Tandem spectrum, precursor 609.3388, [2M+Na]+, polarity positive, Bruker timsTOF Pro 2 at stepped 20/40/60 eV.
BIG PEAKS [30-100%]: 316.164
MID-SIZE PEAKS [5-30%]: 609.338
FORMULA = C15H23N3O3
FRAGMENTS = 316.164 C15H23N3NaO3+
